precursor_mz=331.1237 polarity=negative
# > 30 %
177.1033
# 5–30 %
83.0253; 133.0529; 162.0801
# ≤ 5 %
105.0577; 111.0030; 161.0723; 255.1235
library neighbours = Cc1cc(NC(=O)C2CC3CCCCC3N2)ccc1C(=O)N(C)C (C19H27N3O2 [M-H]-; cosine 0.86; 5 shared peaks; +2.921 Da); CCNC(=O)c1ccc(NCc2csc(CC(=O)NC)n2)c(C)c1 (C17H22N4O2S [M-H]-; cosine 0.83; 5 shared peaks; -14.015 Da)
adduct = [M-H]-
formula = C16H20N4O2S
fragments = 177.1033 C10H13N2O-; 162.0801 C9H10N2O-; 111.0030 C4H3N2S-; 105.0577 C7H7N-
groups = amide, aniline nitrogen, benzene ring, thiazole
name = 4-{[(2-acetamido-1,3-thiazol-4-yl)methyl]amino}-N,N,2-trimethylbenzamide
smiles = c1(NCc2csc(NC(C)=O)n2)ccc(C(=O)N(C)C)c(C)c1
instrument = Bruker timsTOF Pro 2
collision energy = 40 eV
ccs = 191.8
